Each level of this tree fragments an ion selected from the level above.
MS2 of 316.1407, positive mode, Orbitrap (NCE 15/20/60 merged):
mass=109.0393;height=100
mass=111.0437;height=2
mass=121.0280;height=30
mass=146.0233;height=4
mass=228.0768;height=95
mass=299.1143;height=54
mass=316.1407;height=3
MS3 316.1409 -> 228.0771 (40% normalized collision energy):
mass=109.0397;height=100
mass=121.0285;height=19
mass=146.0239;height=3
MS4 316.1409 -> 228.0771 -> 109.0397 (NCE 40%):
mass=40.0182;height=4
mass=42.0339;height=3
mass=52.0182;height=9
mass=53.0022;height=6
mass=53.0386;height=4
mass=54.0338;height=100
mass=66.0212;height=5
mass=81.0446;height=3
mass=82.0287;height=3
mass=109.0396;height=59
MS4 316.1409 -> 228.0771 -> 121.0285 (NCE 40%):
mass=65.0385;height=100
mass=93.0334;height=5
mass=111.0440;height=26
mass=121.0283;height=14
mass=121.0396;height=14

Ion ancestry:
C15H18N5O3+ -(C3H8N2O)-> C12H10N3O2+ -(C7H5NO)-> C5H5N2O+
ADDUCT	[M+H]+
FORMULA	C15H17N5O3
SMILES	Cn1nccc1C(=O)Nc1ccc(C(=O)NCCC(N)=O)cc1
NAME	N-{4-[(2-carbamoylethyl)carbamoyl]phenyl}-1-methyl-1H-pyrazole-5-carboxamide
